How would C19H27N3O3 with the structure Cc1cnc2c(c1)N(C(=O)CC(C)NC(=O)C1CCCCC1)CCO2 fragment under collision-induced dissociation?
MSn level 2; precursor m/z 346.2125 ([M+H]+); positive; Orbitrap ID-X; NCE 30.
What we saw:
M/Z,rel_int %
86.060,19
151.086,100
154.122,15
196.133,31
219.113,26
